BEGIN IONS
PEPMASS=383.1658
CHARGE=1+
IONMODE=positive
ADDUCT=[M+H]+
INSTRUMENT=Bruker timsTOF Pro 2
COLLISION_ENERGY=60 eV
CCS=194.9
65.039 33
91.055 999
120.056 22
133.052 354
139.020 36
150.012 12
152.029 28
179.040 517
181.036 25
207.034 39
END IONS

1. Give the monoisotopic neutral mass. 382.1576
2. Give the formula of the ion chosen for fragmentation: C19H23N6OS+
3. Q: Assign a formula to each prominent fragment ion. 207.034 C8H7N4OS+; 179.040 C7H7N4S+; 133.052 C6H5N4+; 91.055 C7H7+; 65.039 C5H5+
4. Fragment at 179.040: C7H7N4S+
5. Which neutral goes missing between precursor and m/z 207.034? C11H16N2
6. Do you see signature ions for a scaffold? 91.055 = benzyl/tropylium
7. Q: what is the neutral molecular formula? C19H22N6OS
8. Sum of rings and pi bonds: 12
9. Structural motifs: amide; tertiary amine; thioether; benzene ring; pyrrolidine; pyrazole; pyrimidine
10. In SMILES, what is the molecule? Cn1ncc2c(SCC(=O)NC3CCN(Cc4ccccc4)C3)ncnc21
